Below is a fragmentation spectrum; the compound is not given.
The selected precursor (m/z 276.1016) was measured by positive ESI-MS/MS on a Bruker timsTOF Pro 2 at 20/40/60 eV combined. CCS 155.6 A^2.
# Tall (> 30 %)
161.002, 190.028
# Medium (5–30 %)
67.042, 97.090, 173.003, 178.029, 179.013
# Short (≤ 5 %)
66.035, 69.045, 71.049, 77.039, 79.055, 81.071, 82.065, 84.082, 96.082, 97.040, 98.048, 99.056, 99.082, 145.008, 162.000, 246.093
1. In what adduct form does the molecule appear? [M+H]+
2. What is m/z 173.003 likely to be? C5H5N2O3S+
3. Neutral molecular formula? C10H17N3O4S
4. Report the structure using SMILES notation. CCC1(CNS(=O)(=O)c2c(N)noc2C)COC1
5. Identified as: 3-amino-N-[(3-ethyloxetan-3-yl)methyl]-5-methyl-1,2-oxazole-4-sulfonamide
